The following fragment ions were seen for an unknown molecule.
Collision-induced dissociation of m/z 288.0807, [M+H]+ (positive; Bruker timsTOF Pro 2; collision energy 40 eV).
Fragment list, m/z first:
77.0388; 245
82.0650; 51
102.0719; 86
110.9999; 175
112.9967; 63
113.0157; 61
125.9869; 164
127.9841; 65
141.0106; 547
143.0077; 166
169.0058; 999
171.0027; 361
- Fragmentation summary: 141.0106 C7H6ClO+, 110.9999 C6H4Cl+, 77.0388 C6H5+
- The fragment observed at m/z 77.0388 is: C6H5+
- How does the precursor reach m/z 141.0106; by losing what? C6H10FNO2
- List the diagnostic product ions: 77.0388 = phenyl
- So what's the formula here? C13H15ClFNO3
- Which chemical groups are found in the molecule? amide, alcohol, methoxy, benzene ring, pyrrolidine, aryl chloride
- Structure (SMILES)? COc1cc(C(=O)N2CC(F)CC2CO)ccc1Cl
